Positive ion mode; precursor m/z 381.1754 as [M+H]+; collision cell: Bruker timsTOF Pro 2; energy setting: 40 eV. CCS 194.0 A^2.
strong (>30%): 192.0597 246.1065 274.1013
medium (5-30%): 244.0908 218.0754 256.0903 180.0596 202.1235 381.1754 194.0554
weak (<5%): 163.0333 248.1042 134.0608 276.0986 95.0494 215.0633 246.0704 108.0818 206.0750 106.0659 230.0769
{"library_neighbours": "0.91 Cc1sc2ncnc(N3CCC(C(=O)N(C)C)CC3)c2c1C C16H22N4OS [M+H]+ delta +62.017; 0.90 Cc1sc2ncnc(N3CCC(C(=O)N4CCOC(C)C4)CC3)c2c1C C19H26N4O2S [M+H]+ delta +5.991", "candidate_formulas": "C16H28O10 (-0.3 ppm), C16H19F3N8 (-0.9 ppm), C21H24N4OS (+2.7 ppm), C11H22F2N10OS (+3.8 ppm), C12H23F2N8O2P (+8.3 ppm); 89 CHNOPSFCl formulas within 10 ppm", "formula": "C21H24N4OS", "fragments": "274.1013 C14H16N3OS+, 246.1065 C13H16N3S+, 192.0597 C9H10N3S+", "smiles": "Cc1sc2ncnc(N3CCC(C(=O)N(C)c4ccccc4)CC3)c2c1C", "name": "1-{5,6-dimethylthieno[2,3-d]pyrimidin-4-yl}-N-methyl-N-phenylpiperidine-4-carboxamide"}
